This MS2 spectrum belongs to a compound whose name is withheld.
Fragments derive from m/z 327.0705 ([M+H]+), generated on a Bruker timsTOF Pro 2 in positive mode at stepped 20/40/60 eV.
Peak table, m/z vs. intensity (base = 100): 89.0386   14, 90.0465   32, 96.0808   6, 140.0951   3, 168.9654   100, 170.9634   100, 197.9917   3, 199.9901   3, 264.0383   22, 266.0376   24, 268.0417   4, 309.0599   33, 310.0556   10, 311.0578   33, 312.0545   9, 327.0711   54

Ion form [M+H]+; neutral M computed as 327.0705 - 1.0073 = 326.0632.
Elemental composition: C14H19BrN2O2, +0.7 ppm, RDBE 6.
Observed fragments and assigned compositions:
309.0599 C14H18BrN2O+, loss of water (H2O)
264.0383 C13H15BrN+, loss of CH5NO2
197.9917 C8H9BrN+, loss of C6H11NO2
168.9654 C7H6Br+, loss of C7H14N2O2
140.0951 C7H12N2O+, loss of C7H8BrO
96.0808 C6H10N+, loss of C8H10BrNO2
90.0465 C7H6+, loss of C7H14BrN2O2
89.0386 C7H5+, loss of C7H15BrN2O2
Putative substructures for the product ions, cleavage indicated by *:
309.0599 *C1(CC(N)=O)CCCN(Cc2cccc(Br)c2)C1
264.0383 *CC1(*)CCCN(Cc2cccc(Br)c2)C1
168.9654 *Cc1cccc(Br)c1
140.0951 *N1CCCC(*)(CC(N)=O)C1
Everything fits 2-{1-[(3-bromophenyl)methyl]-3-hydroxypiperidin-3-yl}acetamide, C14H19BrN2O2, SMILES NC(=O)CC1(O)CCCN(Cc2cccc(Br)c2)C1.
